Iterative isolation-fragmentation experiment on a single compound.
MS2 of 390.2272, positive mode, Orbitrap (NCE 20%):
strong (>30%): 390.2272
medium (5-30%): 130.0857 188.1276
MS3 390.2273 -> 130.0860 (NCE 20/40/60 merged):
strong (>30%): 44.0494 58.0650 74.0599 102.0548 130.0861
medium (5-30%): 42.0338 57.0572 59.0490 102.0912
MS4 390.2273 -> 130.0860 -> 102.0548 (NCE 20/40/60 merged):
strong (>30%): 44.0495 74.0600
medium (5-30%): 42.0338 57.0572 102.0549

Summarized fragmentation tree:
C22H32NO5+ -(C16H20O3)-> C6H12NO2+ -(C2H4)-> C4H8NO2+
Adduct	[M]+
Formula	C22H32NO5+
Smiles	CCOC(=O)C[N+]1(C)CCC(OC(=O)C(O)(c2ccccc2)C2CCCC2)C1
Name	Sofpironium
